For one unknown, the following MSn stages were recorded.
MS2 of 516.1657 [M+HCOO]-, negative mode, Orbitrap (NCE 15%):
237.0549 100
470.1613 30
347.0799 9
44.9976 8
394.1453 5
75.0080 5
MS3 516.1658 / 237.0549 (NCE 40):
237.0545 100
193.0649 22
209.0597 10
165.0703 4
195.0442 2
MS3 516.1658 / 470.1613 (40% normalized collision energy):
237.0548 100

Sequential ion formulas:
C29H26NO8-, minus C14H17NO5 gives C15H9O3-
C29H26NO8-, minus CH2O2 gives C28H24NO6-
Formula	C28H25NO6
Class	Phenylpropanoids and polyketides / Neoflavonoids
Smiles	COC(=O)C(Cc1ccccc1)NC(=O)C(C)Oc1ccc2c(-c3ccccc3)cc(=O)oc2c1
Name	EiM07-19709
